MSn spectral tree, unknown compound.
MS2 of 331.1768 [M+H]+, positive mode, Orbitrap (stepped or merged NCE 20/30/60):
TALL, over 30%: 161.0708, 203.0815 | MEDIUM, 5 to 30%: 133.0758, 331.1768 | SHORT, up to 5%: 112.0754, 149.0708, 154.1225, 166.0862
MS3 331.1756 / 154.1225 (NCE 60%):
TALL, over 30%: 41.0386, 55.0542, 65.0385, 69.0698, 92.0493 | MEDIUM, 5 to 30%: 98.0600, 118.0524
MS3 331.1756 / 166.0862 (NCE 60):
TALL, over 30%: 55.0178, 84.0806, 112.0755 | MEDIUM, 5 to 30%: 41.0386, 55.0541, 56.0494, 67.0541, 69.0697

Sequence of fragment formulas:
C17H23N4O3+, minus C8H11N3O gives C9H12NO2+
Q: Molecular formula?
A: C17H22N4O3
Q: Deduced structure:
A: Cn1c(=O)n(CCC(=O)N2CCCC(C(N)=O)C2)c2ccccc21
